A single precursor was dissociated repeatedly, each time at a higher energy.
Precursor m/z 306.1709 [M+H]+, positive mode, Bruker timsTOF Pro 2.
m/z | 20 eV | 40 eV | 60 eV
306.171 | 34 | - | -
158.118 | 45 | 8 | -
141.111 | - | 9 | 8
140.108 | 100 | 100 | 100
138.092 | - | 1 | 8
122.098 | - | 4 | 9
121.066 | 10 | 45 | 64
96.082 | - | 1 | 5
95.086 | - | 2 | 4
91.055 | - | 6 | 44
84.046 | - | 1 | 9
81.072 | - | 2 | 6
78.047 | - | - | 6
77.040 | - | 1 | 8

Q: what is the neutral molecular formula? C17H23NO4. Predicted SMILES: O=C(Cc1cccc(OC)c1)N1CCCCC1CCC(=O)O.
